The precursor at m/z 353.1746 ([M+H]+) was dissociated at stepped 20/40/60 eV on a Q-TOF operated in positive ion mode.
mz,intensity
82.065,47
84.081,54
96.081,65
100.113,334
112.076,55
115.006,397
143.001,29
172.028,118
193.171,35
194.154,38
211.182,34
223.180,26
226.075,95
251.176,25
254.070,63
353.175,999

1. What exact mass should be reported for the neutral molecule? 352.1666
2. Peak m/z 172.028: C6H7ClN3O+
3. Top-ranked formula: C17H25ClN4O2
4. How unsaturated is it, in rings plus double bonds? 7
5. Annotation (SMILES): CC1CCCN(C(=O)C2CCN(C(=O)Cn3cc(Cl)cn3)CC2)C1
